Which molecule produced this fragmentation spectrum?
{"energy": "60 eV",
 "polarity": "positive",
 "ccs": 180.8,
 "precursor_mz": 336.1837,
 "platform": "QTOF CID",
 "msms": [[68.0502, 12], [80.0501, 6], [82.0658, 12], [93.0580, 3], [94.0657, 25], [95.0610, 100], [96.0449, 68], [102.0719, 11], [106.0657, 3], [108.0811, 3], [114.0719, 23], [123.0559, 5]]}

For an [M+H]+ ion, the uncharged species has mass 336.1837 - 1.0073 = 335.1764 Da.
27 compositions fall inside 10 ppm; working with C16H22FN5O2 (+2.0 ppm; RDBE 8).
Major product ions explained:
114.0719 C6H9FN+, loss of C10H14N4O2
102.0719 C5H9FN+, loss of C11H14N4O2
96.0449 C5H6NO+, loss of C11H17FN4O
94.0657 C6H8N+, loss of C10H15FN4O2
82.0658 C5H8N+, loss of C11H15FN4O2
68.0502 C4H6N+, loss of C12H17FN4O2
The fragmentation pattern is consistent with n1(C)cc(CC(=O)NCC2CC(F)CN2Cc2cc(C)no2)cn1, formula C16H22FN5O2.
